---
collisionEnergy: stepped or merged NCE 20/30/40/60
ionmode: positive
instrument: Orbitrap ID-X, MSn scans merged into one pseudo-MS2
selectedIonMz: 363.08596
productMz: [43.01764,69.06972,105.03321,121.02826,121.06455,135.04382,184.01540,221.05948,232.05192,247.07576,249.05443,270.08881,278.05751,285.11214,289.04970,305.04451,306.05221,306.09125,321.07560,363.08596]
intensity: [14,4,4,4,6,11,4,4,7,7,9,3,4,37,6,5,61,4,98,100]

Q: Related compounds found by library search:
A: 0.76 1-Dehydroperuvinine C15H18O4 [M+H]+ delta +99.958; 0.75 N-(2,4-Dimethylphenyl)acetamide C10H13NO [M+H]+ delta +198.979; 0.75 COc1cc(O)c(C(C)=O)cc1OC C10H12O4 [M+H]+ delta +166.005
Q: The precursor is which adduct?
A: [M+H-2H2O]+
Q: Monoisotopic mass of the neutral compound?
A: 398.1002
Q: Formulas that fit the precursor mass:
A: C15H25ClFN2O3PS (+0.5 ppm), C21H18O8 (-0.9 ppm), C11H24F2N2O7S2 (+1.3 ppm); 104 CHNOPSFCl formulas within 5 ppm
Q: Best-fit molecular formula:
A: C21H18O8
Q: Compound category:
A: Naphthacenes
Q: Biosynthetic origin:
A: Polyketides / Polycyclic aromatic polyketides
Q: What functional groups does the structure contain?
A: ketone, phenol, alcohol, methoxy, benzene ring
Q: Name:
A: Daunomycinone
Q: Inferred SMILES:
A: c12c(OC)cccc1C(=O)c1c(O)c3c(c(O)c1C2=O)C(O)CC(O)(C(C)=O)C3
Q: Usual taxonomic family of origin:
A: Streptomycetaceae
